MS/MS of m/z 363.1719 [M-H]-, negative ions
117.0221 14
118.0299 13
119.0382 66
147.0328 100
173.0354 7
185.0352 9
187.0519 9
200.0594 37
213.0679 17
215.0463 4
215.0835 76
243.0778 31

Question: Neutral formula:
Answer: C22H24N2O3
Question: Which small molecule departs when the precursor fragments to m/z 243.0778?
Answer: C9H12
Question: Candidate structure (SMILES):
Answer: CCC(c1ccccc1)C1CCCN1C(=O)c1ccc2c(c1)NC(=O)CO2
Question: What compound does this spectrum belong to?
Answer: 6-[2-(1-phenylpropyl)pyrrolidine-1-carbonyl]-3,4-dihydro-2H-1,4-benzoxazin-3-one
Question: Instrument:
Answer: Bruker timsTOF Pro 2
Question: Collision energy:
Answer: 60 eV
Question: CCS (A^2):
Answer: 194.5
